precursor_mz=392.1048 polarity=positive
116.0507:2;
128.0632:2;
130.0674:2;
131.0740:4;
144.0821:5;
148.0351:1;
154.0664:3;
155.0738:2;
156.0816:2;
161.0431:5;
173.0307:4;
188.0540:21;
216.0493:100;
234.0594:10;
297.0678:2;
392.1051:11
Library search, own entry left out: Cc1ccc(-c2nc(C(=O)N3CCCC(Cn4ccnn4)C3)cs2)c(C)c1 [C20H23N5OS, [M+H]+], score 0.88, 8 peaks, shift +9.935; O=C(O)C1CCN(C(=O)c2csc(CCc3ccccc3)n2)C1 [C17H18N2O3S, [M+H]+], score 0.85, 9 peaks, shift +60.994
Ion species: [M+H]+
Which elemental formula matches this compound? C19H16F3N3OS
In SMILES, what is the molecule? Cc1ccc(-c2nc(C(=O)N(CC(F)(F)F)c3ccccn3)cs2)c(C)c1
Instrument: Bruker timsTOF Pro 2
Energy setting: stepped 20/40/60 eV
CCS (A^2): 187.2
